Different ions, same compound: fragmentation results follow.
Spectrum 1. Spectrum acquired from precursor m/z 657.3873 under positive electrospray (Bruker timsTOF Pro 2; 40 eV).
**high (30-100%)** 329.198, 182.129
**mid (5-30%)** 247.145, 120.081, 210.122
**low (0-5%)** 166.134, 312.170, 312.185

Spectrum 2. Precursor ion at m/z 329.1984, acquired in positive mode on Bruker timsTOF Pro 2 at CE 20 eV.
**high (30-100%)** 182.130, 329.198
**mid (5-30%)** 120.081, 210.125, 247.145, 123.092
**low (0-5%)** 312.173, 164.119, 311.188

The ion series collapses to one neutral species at 328.1900 from 657.3873 as [2M+H]+, 328.1911 from 329.1984 as [M+H]+.
Formula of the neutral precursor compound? C18H24N4O2
Assigned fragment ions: from the [M+H]+ precursor, 247.145 C14H19N2O2+; 210.125 C10H16N3O2+; 182.130 C9H16N3O+; 123.092 C7H11N2+; 120.081 C8H10N+
Candidate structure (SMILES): Cn1cc(C2(C)CN(C(=O)C(N)Cc3ccccc3)CCO2)cn1
